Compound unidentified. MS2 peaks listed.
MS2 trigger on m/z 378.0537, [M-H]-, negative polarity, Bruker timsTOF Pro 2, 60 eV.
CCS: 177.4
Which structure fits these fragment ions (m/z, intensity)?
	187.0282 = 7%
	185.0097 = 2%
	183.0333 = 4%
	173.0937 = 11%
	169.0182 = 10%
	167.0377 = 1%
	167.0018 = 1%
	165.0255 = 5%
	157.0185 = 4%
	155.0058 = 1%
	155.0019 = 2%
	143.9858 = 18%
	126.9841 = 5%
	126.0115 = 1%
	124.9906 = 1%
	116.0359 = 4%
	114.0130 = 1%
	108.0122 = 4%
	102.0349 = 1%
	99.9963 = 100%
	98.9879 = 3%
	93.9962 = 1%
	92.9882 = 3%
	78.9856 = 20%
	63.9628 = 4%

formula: C13H18ClN3O6S
smiles: CS(=O)(=O)N(CC(=O)O)CC1CN(C(=O)c2cc(Cl)c[nH]2)CCO1
